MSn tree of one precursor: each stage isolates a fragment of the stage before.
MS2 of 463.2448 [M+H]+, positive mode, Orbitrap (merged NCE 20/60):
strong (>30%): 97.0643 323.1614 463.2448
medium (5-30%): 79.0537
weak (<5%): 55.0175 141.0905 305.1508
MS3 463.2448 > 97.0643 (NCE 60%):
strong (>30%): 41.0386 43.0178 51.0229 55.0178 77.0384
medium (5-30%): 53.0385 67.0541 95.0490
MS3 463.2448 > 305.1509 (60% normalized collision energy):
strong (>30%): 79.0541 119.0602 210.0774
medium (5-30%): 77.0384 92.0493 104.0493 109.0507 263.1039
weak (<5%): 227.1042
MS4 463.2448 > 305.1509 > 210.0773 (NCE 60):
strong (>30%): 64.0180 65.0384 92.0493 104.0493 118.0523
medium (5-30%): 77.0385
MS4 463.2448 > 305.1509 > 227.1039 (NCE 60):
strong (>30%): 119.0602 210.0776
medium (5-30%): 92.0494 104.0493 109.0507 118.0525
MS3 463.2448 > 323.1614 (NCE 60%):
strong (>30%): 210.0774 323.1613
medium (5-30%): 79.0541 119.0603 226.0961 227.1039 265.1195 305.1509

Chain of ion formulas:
C25H31N6O3+ -(C19H22N6O2)-> C6H9O+
C25H31N6O3+ -(C8H14O3)-> C17H17N6+ -(C6H9N)-> C11H8N5+
C25H31N6O3+ -(C8H12O2)-> C17H19N6O+
{"formula": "C25H30N6O3", "smiles": "c1cc(N)ccc1-c1nc(N2CC3CCC(C2)O3)c2cnn(C3CCC4(CC3)OCCO4)c2n1"}
